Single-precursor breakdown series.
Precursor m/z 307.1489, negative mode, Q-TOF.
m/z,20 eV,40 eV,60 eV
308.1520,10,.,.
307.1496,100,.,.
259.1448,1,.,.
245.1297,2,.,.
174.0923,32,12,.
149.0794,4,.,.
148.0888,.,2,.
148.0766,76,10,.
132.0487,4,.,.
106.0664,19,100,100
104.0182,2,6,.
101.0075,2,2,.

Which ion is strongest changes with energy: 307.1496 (C16H23N2O2S-) at the low end, 106.0664 (C7H8N-) at the high end.
Question: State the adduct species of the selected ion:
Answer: [M-H]-
Question: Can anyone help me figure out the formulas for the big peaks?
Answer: 174.0923 C11H12NO-; 148.0766 C9H10NO-; 106.0664 C7H8N-
Question: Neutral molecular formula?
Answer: C16H24N2O2S
Question: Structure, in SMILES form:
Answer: Cc1cccc(NC(=O)CC(C)NCC2(O)CCSC2)c1
